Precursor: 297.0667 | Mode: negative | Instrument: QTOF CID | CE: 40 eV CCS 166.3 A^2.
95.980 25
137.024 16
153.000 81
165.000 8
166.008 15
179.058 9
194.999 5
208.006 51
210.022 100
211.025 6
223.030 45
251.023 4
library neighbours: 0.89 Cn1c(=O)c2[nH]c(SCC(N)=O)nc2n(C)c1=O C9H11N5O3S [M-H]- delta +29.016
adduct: [M-H]-
formula: C11H14N4O4S
fragments: 251.023 C9H7N4O3S-, 223.030 C8H7N4O2S-, 194.999 C6H3N4O2S-, 179.058 C7H7N4O2-
neutral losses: C2H6O (ethanol) to 251.023
smiles: CCOC(=O)CSc1nc2c([nH]1)c(=O)n(C)c(=O)n2C
